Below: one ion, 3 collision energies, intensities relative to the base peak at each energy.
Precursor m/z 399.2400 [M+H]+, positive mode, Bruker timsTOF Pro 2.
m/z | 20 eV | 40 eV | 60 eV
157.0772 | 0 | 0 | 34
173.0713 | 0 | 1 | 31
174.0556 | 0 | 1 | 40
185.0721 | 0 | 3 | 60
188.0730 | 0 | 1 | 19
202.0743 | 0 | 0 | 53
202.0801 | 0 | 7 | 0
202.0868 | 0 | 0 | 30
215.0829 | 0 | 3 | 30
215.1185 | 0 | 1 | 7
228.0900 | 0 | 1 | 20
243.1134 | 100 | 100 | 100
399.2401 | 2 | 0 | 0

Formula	C22H30N4O3
Smiles	Cn1cc(CNCC2CN(C3CC3)CCO2)c(-c2ccc3c(c2)OCCCO3)n1
